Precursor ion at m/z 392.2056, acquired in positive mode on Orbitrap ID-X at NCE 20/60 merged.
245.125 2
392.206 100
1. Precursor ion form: [M+Na]+
2. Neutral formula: C20H27N5O2
3. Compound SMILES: CCC(C(=O)Nc1ncn(CC(=O)N2CCCCCC2)n1)c1ccccc1
